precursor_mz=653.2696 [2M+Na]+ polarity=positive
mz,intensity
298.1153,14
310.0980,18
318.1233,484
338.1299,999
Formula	C14H19F2N3O3
Rdbe	6
Instrument	Bruker timsTOF Pro 2
Collision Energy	60 eV
Ccs	264.6
